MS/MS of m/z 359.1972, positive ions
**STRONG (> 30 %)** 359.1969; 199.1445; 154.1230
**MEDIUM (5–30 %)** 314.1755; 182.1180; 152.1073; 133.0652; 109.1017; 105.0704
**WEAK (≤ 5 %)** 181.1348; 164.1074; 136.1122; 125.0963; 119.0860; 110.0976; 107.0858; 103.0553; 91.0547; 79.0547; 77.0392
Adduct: [M+H]+
Candidate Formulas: C13H23F5N6 (-1.4 ppm), C20H26N2O4 (+1.9 ppm), C15H32FO6P (-5.9 ppm), C12H27FN4O7 (+9.9 ppm); 55 CHNOPSFCl formulas within 10 ppm
Formula: C20H26N2O4
Fragments: 199.1445 C10H19N2O2+, 154.1230 C9H16NO+, 105.0704 C8H9+
Smiles: NC(=O)C1CCC(C2CCN(C(=O)Cc3ccc4c(c3)COC4)CC2)O1
Instrument: Bruker timsTOF Pro 2
Collision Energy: stepped 20/40/60 eV
Ccs: 183.3
